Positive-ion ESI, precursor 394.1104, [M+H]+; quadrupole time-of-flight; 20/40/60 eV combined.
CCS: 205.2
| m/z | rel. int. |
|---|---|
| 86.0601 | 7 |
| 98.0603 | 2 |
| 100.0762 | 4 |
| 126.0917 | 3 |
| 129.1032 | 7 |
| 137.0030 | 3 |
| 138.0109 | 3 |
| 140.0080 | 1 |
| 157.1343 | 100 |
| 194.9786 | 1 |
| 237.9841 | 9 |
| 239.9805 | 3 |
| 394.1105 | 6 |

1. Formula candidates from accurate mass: C17H20ClN5O2S (+1.3 ppm), C13H28ClNO6S2 (-3.9 ppm), C11H18F3N3O9 (+9.2 ppm), C19H23NO4S2 (-9.5 ppm), C13H22F3NO7S (-9.6 ppm); 146 CHNOPSFCl formulas within 10 ppm
2. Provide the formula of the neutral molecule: C17H20ClN5O2S
3. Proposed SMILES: CN(C(=O)Nc1nnc(-c2cccc(Cl)c2)s1)C1CCN2CCOC1C2
4. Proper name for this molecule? 3-[5-(3-chlorophenyl)-1,3,4-thiadiazol-2-yl]-1-methyl-1-{4-oxa-1-azabicyclo[3.3.1]nonan-6-yl}urea
